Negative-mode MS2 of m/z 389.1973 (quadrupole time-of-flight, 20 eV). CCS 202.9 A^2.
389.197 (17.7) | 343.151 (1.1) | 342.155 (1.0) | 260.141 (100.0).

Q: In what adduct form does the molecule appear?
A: [M-H]-
Q: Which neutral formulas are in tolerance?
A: C13H32F2N6OS2 (-0.3 ppm), C18H27ClN8 (-0.4 ppm), C23H26N4O2 (-2.6 ppm), C11H32ClN8O3P (+5.7 ppm); 74 CHNOPSFCl formulas within 10 ppm
Q: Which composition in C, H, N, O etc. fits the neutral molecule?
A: C23H26N4O2
Q: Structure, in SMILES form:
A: c1cc2[nH]ccc2cc1CN(CC)CC(=O)Nc1cccc(C(=O)NC2CC2)c1
